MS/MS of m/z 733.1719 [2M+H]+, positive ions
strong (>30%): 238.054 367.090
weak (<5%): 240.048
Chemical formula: C15H18N4O3S2. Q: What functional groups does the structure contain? amide, aniline nitrogen, sulfonamide, benzene ring. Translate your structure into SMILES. C(C)c1nnc(NC(=O)c2ccc(N3CCCS3(=O)=O)cc2C)s1. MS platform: Bruker timsTOF Pro 2. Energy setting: 40 eV. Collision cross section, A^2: 261.9.
